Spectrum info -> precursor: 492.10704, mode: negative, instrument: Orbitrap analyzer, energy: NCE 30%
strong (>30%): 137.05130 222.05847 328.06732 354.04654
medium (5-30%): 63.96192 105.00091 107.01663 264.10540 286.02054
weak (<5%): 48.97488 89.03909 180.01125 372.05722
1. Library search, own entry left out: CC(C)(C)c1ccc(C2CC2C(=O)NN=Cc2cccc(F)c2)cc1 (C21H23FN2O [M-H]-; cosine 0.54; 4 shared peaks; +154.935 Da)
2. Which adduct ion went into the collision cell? [M-H]-
3. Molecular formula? C22H24FN3O5S2
4. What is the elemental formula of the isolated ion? C22H23FN3O5S2-
5. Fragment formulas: 354.04654 C15H16NO5S2-, 328.06732 C14H18NO4S2-, 286.02054 C11H12NO4S2-, 222.05847 C11H12NO2S-, 107.01663 C3H7O2S-, 105.00091 C3H5O2S-, 89.03909 C7H5-, 63.96192 O2S-
6. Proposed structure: CCCS(=O)(=O)c1c(S(=O)(=O)CCC)c2ccccn2c1C(=O)NN=Cc1cccc(F)c1
